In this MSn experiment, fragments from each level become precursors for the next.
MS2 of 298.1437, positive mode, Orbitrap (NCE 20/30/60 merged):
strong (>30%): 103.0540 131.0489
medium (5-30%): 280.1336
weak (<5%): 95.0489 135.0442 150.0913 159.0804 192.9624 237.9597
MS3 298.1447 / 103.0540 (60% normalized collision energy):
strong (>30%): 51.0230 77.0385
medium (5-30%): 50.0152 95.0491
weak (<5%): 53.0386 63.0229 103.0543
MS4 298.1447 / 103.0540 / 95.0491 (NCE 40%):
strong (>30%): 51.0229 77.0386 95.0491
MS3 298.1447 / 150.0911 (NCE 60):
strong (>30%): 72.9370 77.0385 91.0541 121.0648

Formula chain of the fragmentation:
C18H20NO3+, minus C10H13NO3 gives C8H7+
C18H20NO3+, minus C9H8O2 gives C9H12NO+
adduct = [M+H]+
formula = C18H19NO3
class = Cinnamic acids and derivatives / Cinnamic acid amides
name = (-)-aegeline
smiles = C(=Cc1ccccc1)C(=O)NCC(O)c1ccc(OC)cc1
